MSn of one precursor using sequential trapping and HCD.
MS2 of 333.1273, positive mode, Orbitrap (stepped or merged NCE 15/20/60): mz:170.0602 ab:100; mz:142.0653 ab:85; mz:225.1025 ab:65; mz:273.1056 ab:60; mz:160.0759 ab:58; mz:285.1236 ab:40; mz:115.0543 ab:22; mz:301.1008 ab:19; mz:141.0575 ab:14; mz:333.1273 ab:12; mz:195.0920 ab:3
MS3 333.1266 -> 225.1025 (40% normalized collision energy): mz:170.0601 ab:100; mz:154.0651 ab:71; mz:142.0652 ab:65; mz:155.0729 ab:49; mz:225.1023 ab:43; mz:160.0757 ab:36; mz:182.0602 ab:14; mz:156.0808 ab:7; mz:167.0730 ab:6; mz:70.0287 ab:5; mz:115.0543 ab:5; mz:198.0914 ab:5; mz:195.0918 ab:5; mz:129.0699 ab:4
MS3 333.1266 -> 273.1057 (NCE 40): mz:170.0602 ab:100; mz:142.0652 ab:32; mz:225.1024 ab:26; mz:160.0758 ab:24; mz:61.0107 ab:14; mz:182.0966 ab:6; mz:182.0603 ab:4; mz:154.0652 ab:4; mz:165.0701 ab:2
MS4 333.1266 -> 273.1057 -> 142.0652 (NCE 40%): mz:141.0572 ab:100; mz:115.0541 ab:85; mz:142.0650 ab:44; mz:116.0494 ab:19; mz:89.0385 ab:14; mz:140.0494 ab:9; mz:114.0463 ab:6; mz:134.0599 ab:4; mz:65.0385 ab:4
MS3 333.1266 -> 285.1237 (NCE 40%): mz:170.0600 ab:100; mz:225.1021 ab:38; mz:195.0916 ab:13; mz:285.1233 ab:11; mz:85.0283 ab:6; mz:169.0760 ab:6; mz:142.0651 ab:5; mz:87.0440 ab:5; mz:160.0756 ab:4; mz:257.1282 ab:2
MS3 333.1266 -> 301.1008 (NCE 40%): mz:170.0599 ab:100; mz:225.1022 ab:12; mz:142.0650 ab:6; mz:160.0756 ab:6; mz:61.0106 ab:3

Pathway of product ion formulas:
C17H21N2O3S+ -(C3H8O2S)-> C14H13N2O+
C17H21N2O3S+ -(C2H4O2)-> C15H17N2OS+ -(C5H9NOS)-> C10H8N+
C17H21N2O3S+ -(CH4S)-> C16H17N2O3+
C17H21N2O3S+ -(CH4O)-> C16H17N2O2S+
Q: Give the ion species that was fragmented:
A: [M+H]+
Q: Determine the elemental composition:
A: C17H20N2O3S
Q: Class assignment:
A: Carboxylic acids and derivatives / Amino acids, peptides, and analogues
Q: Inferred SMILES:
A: COC(=O)C(CCSC)NC(=O)c1cccc(-n2cccc2)c1
